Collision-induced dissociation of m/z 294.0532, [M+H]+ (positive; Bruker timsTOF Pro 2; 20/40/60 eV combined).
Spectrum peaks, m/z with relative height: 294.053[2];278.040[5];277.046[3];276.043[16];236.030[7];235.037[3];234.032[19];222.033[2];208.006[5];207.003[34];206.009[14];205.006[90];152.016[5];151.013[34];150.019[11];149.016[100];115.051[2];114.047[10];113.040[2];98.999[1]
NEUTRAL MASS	293.0455
FRAGMENTS	276.043 C14H11ClNO3+, 234.032 C12H9ClNO2+, 205.006 C11H6ClO2+, 149.016 C9H6Cl+, 114.047 C9H6+
NEUTRAL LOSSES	H2O (water) to 276.043; C2H4O2 (acetic acid) to 234.032
FORMULA	C14H12ClNO4
RDBE	9
GROUPS	carboxylic acid, amide, benzene ring, furan, aryl chloride
SMILES	O=C(O)CCNC(=O)c1ccc(-c2ccccc2Cl)o1
